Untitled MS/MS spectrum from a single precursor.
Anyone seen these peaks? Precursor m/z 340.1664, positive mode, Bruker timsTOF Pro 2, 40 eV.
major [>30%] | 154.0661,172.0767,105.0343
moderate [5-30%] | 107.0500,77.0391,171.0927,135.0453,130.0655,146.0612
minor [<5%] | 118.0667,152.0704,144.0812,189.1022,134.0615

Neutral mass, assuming [M+H]+: 340.1664 - 1.0073 = 339.1591 Da.
Of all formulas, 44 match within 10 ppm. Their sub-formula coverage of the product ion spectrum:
C12H21N9OS +0.4 ppm, 100%
C19H21N3O3 +2.5 ppm, 100%
C13H22N7O2P +5.5 ppm, 100%
Rather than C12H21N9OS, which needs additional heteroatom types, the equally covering C19H21N3O3 is selected (+2.5 ppm, RDBE 11).
Taking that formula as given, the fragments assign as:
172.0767 C11H10NO+, loss of C8H12N2O2
171.0927 C11H11N2+, loss of C8H11NO3
154.0661 C11H8N+, loss of C8H14N2O3
146.0612 C9H8NO+, loss of C10H14N2O2
135.0453 C8H7O2+, loss of C11H15N3O
130.0655 C9H8N+, loss of C10H14N2O3
107.0500 C7H7O+, loss of C12H15N3O2
105.0343 C7H5O+, loss of C12H17N3O2; benzoyl
77.0391 C6H5+, loss of C13H17N3O3; phenyl
Assign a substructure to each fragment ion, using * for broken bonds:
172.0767 *C(=O)c1ccccc1N1CCC(*)C1
135.0453 *C(=O)Cc1ccccc1O
107.0500 *Cc1ccccc1O
105.0343 *Cc1ccccc1O
Structure: NC(=O)c1ccccc1N1CCC(NC(=O)Cc2ccccc2O)C1 (C19H21N3O3).
Note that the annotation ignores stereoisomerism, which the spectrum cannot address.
